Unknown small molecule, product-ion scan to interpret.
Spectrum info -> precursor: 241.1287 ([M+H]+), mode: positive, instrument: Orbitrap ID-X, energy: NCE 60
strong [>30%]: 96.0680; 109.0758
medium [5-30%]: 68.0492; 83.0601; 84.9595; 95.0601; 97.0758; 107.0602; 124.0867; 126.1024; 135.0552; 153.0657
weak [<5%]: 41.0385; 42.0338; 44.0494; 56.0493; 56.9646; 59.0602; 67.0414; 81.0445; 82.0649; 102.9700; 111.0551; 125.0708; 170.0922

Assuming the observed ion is [M+H]+, M is 241.1287 - 1.0073 = 240.1214 Da.
Exam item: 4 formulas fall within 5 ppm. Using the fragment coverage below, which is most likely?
C8H18F2N4S -2.5 ppm, 44%
C10H16N4O3 -3.4 ppm, 93%
C10H19ClF2N2 +3.9 ppm, 3%
Fragment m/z 153.0657 (C7H9N2O2+) is derivable from C10H16N4O3 only; C8H18F2N4S lacks the atoms for it.
Note: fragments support C10H16N4O3 best. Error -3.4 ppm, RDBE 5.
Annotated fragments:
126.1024 C6H12N3+, loss of C4H5NO3
109.0758 C6H9N2+, loss of C4H8N2O3
97.0758 C5H9N2+, loss of C5H8N2O3
96.0680 C5H8N2+, loss of C5H9N2O3
95.0601 C5H7N2+, loss of C5H10N2O3
Result: Anserine | C10H16N4O3 | Cn1cncc1CC(NC(=O)CCN)C(=O)O
Chemotaxonomic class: Peptidomimetics / Hybrid peptides
Where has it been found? Pyropia yezoensis, Caenorhabditis elegans
